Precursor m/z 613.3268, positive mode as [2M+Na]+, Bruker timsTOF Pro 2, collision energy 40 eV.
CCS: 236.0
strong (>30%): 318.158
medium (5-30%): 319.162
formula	C18H21N3O
precursor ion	C36H42N6NaO2+
fragments	318.158 C18H21N3NaO+
